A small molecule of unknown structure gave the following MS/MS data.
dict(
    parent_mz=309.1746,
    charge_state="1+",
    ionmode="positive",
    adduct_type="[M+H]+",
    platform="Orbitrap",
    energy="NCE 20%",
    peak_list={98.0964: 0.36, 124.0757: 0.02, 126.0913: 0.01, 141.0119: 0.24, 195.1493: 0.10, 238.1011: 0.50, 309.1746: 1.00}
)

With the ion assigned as [M+H]+, the free molecule has mass 309.1746 - 1.0073 = 308.1673.
10 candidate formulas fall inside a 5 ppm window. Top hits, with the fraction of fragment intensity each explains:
C15H24N4OS +0.8 ppm, 100%
C14H26ClFN2O2 +2.1 ppm, 71%
C13H26FN2O3P +2.6 ppm, 81%
C12H25FN4O2S -2.9 ppm, 40%
C12H22F2N4O3 +4.3 ppm, 40%
Taking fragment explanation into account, C15H24N4OS ranks highest (+0.8 ppm; RDBE 6).
Main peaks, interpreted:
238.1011 C11H16N3OS+, loss of pyrrolidine (C4H9N)
195.1493 C11H19N2O+, loss of C4H6N2S
141.0119 C5H5N2OS+, loss of C10H20N2
98.0964 C6H12N+, loss of C9H13N3OS
Fragment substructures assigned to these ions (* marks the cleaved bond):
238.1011 *C1CCCN(C(=O)c2cnc(NC)s2)CC1
195.1493 *C(=O)N1CCCC(N2CCCC2)CC1
141.0119 *C(=O)c1cnc(NC)s1
The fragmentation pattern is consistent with CNc1ncc(C(=O)N2CCCC(N3CCCC3)CC2)s1, formula C15H24N4OS.
Some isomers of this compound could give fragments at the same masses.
